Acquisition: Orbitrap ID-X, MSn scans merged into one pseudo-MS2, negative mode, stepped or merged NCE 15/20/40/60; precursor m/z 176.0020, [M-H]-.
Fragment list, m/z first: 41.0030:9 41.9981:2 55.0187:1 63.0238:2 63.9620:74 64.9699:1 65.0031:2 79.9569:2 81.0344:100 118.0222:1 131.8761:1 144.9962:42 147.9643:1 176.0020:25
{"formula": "C5H7NO4S", "name": "Cimlanod", "smiles": "o1c(C)ccc1S(=O)(=O)NO"}
